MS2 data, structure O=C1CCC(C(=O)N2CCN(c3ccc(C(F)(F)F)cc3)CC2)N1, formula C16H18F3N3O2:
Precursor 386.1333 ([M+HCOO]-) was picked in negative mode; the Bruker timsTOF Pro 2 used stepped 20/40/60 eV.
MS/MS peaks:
82.0314[28] / 153.0660[69] / 160.0382[237] / 180.0630[46] / 200.0665[46] / 200.0703[47] / 312.1299[72] / 340.1281[1000]
